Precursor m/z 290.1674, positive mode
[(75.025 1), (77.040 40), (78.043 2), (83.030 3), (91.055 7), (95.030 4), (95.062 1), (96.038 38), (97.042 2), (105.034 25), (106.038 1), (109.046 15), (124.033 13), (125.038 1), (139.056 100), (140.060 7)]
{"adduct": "[M+H]+", "candidate_formulas": "C13H21F2N3O2 (-0.2 ppm), C18H24ClN (+1.4 ppm), C8H22ClF2N7 (+2.8 ppm), C16H20FN3O (+3.7 ppm), C16H23N3S (-4.0 ppm); 13 CHNOPSFCl formulas within 10 ppm", "formula": "C16H20FN3O", "groups": "methoxy, tertiary amine, benzene ring, pyrrolidine, pyrazole, aryl fluoride", "smiles": "C1CCN(Cc2ccc(OC)c(F)c2)C1c1cnn(C)c1", "name": "4-{1-[(3-fluoro-4-methoxyphenyl)methyl]pyrrolidin-2-yl}-1-methyl-1H-pyrazole", "instrument": "Bruker timsTOF Pro 2", "collision_energy": "60 eV"}
